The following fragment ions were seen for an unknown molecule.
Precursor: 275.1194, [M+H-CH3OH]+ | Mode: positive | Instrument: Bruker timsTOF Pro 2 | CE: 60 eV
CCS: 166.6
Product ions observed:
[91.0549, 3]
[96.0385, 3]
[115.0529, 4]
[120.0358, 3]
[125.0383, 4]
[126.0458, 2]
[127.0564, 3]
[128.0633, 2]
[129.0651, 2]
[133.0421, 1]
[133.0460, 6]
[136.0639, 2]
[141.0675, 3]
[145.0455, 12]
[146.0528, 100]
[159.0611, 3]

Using [M+H-CH3OH]+, the arithmetic 275.1194 + 31.0189 gives 306.1383 Da for M.
Mass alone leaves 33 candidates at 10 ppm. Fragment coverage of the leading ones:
C16H19FN2O3 +1.2 ppm, 96%
C10H20FN6O2P +4.6 ppm, 94%
C9H16F2N8O2 +6.2 ppm, 93%
C11H22N4O4S +7.1 ppm, 81%
C12H15FN8O +10.0 ppm, 91%
Flag: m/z 141.0675 has no C10H20FN6O2P-derived formula; C16H19FN2O3 gives C6H9N2O2+.
best_formula=C16H19FN2O3 ppm_error=+1.2 rdbe=8
Product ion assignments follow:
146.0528 C10H7F+, loss of C5H9N2O2
145.0455 C10H6F+, loss of C5H10N2O2
133.0460 C9H6F+, loss of C6H10N2O2
125.0383 C10H5+, loss of C5H11FN2O2
115.0529 C9H7+, loss of C6H9FN2O2
Formula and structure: C16H19FN2O3; COC(=O)CCNC(=O)N1CC=C(c2ccc(F)cc2)CC1
